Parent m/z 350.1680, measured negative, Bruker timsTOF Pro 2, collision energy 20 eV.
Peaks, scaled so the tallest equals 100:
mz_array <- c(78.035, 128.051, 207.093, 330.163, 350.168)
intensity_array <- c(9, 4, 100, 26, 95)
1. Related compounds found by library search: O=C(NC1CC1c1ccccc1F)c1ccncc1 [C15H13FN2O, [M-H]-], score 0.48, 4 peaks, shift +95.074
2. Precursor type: [M-H]-
3. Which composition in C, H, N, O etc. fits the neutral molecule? C21H22FN3O
4. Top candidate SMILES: O=C(NCCC1(F)CCC1)c1cc2ccccc2n1Cc1ccncc1
5. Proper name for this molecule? N-[2-(1-fluorocyclobutyl)ethyl]-1-[(pyridin-4-yl)methyl]-1H-indole-2-carboxamide
